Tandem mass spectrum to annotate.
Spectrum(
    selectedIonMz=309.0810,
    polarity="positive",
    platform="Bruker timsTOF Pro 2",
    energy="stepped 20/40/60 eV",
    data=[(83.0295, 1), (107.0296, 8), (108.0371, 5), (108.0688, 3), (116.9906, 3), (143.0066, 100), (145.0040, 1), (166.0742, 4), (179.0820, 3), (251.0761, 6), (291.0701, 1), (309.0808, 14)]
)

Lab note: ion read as [M+H]+, so M = 309.0810 - 1.0073 = 308.0737 Da.
65 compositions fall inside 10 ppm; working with C15H14ClFN2O2 (+3.1 ppm; RDBE 9).
Main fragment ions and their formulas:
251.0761 C13H13ClFN2+, loss of C2H2O2
166.0742 C8H10N2O2+, loss of C7H5ClF
143.0066 C7H5ClF+, loss of C8H10N2O2
108.0371 C7H5F+, loss of C8H10ClN2O2
107.0296 C7H4F+, loss of C8H11ClN2O2
The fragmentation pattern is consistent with O=C(CO)Nc1cccc(NCc2ccc(Cl)c(F)c2)c1, formula C15H14ClFN2O2.
